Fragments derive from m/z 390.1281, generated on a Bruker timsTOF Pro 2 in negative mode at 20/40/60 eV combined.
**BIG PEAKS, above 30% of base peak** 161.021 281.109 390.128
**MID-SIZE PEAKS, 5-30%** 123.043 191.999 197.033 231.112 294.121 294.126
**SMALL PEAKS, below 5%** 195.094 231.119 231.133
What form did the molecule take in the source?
[M+HCOO]-
Determine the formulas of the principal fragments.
294.126 C14H17FN3O3-, 281.109 C14H15F2N2O2-, 231.112 C11H14F3N2-, 197.033 C9H4F3N2-, 161.021 C7H4F3O-
Single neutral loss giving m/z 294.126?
C2H2F2O2
Which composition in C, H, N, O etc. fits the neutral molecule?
C15H18F3N3O3
Functional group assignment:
amide; urea; benzene ring; piperidine; aryl fluoride
Molecular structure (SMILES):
NC(=O)NCC1CCCCN1C(=O)c1ccc(OC(F)F)cc1F
